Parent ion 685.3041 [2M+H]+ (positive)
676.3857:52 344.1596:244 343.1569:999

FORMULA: C18H19FN4O2
FRAGMENTS: 343.1569 C18H20FN4O2+
INSTRUMENT: Bruker timsTOF Pro 2
COLLISION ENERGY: 20 eV
CCS: 243.6
